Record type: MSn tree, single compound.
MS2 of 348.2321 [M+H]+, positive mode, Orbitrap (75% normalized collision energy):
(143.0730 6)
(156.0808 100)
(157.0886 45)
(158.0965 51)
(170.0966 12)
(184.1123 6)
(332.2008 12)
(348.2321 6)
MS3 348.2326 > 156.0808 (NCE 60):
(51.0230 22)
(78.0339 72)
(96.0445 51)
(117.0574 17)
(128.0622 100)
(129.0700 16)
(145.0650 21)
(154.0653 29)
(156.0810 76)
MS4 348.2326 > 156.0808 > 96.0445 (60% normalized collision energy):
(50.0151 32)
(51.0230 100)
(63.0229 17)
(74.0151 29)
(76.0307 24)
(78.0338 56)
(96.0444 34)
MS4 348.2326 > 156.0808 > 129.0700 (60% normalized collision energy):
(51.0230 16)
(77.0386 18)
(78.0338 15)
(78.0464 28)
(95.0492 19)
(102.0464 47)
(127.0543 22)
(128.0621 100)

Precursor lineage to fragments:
C24H30NO+ -(C13H20O)-> C11H10N+ -(CHN)-> C10H9+
Composition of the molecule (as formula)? C24H29NO
Output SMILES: CC12CCC(=O)C=C1CCC1C2CCC2(C)C(c3cccnc3)=CCC12
